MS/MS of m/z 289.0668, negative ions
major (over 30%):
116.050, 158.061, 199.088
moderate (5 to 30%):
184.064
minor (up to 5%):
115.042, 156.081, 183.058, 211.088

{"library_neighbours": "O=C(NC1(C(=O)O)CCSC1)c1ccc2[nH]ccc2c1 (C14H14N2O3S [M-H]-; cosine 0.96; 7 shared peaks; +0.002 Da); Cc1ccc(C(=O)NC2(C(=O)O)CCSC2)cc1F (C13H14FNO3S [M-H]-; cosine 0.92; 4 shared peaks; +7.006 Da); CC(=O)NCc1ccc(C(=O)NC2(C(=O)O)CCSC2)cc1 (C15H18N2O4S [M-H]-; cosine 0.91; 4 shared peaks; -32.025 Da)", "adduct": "[M-H]-", "neutral_mass": "290.0725", "formula": "C14H14N2O3S", "precursor_ion": "C14H13N2O3S-", "fragments": "199.088 C12H11N2O-; 184.064 C11H8N2O-; 116.050 C8H6N-", "groups": "carboxylic acid, amide, thioether, benzene ring, indole", "smiles": "O=C(NC1(C(=O)O)CCSC1)c1ccc2cc[nH]c2c1", "instrument": "Bruker timsTOF Pro 2", "collision_energy": "40 eV", "ccs": "183.8"}
